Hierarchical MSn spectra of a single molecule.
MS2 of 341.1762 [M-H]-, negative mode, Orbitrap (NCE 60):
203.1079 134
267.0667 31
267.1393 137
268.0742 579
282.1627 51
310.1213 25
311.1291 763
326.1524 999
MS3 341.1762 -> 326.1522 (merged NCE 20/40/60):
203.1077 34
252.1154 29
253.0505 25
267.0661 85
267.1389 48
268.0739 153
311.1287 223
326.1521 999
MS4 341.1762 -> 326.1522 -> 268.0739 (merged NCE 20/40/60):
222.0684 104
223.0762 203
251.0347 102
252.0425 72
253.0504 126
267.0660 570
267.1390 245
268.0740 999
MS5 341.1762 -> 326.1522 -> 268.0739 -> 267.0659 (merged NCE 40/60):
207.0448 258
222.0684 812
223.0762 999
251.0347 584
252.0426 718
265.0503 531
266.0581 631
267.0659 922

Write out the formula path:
C21H25O4- -(CH3)-> C20H22O4- -(C4H10)-> C16H12O4- -(H)-> C16H11O4-
{"formula": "C21H26O4", "class": "Steroids and steroid derivatives", "smiles": "COc1c(C(C)C)cc(O)c2c1CCC1C3=C(CCC21C)C(=O)OC3", "name": "Neotriptophenolide", "reported_from": "Tripterygium wilfordii, Tripterygium hypoglaucum"}
